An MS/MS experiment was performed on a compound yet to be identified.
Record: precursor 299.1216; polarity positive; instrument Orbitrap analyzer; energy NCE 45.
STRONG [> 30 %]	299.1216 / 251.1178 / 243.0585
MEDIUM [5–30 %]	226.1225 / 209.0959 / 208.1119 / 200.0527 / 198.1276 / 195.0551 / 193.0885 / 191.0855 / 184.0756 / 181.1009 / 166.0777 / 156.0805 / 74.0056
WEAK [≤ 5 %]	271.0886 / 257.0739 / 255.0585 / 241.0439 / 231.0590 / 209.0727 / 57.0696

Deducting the [M+H]+ adduct from the precursor gives 299.1216 - 1.0073 = 298.1143 Da.
19 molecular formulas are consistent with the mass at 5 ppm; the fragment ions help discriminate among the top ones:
C9H20ClFN6S +0.2 ppm, 81%
C17H18N2OS +1.1 ppm, 97%
C7H16F2N8OS +2.5 ppm, 93%
Most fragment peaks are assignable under C17H18N2OS, so it is kept (+1.1 ppm, RDBE 10).
Fragment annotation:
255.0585 C14H11N2OS+, loss of C3H8
251.1178 C16H15N2O+, loss of methanethiol (CH4S)
243.0585 C13H11N2OS+, loss of C4H8
241.0439 C13H9N2OS+, loss of C4H10
231.0590 C12H11N2OS+, loss of C5H8
195.0551 C12H7N2O+, loss of C5H12S
57.0696 C4H9+, loss of C13H10N2OS; butyl cation
Parts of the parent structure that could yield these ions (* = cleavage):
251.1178 *c1nc(=O)c2c([nH]1)-c1ccccc1CC21CCCC1
243.0585 *C1(*)Cc2ccccc2-c2[nH]c(SC)nc(=O)c21
241.0439 *C1(*)Cc2ccccc2-c2[nH]c(SC)nc(=O)c21
231.0590 *Cc1ccccc1-c1[nH]c(SC)nc(=O)c1*
Note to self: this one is CSc1nc(=O)c2c([nH]1)-c1ccccc1CC21CCCC1, C17H18N2OS.
Class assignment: Organoheterocyclic compounds > Diazanaphthalenes
